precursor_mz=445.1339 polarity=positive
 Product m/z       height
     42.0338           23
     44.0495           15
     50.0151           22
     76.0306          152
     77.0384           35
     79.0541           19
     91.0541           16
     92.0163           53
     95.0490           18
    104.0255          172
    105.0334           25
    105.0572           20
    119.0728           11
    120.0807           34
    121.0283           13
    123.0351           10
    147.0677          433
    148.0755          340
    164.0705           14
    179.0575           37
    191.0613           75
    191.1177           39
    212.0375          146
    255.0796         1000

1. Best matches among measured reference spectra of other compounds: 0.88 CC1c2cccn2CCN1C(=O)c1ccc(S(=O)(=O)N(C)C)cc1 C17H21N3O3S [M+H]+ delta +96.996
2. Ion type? [M+H]+
3. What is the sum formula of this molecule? C21H21FN4O4S
4. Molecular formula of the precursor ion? C21H22FN4O4S+
5. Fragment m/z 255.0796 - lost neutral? C10H7FN2O
6. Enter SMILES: CN(C)S(=O)(=O)c1ccc(C(=O)NCCOc2ccc(-c3ccc(F)cc3)nn2)cc1
7. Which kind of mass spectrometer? Orbitrap ID-X, MSn scans merged into one pseudo-MS2
8. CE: stepped or merged NCE 15/20/40/60
